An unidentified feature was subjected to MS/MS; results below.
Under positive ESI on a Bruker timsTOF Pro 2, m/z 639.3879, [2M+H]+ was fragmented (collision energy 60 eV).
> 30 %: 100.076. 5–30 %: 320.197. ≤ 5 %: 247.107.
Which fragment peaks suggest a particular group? 100.076 = methylene-morpholinium
Which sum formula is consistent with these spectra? C17H25N3O3
What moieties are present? amide; tertiary amine; benzene ring; morpholine
Which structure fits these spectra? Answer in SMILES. CCN(CC)C(=O)c1cccc(NC(=O)CN2CCOCC2)c1
